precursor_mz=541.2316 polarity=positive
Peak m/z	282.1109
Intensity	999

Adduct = [2M+Na]+
Formula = C15H17NO3
Rdbe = 8
Instrument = Bruker timsTOF Pro 2
Collision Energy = 20/40/60 eV combined
Ccs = 234.2
